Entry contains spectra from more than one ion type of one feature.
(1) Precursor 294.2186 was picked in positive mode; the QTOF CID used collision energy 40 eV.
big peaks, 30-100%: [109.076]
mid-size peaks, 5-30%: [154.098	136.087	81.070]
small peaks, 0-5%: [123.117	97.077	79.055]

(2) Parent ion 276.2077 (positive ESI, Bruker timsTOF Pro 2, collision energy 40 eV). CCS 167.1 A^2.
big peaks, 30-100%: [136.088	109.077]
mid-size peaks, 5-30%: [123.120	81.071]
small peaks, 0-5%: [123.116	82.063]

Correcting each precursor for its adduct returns 293.2113 from 294.2186 as [M+H]+; 293.2110 from 276.2077 as [M+H-H2O]+.
Q: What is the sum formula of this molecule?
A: C16H27N3O2
Q: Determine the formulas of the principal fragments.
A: from the [M+H]+ precursor, 154.098 C7H12N3O+, 136.087 C7H10N3+, 109.076 C6H9N2+, 97.077 C5H9N2+, 81.070 C6H9+
Q: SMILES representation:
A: Cc1cc(C)n(CC(=O)NC(C)(CO)C2CCCCC2)n1
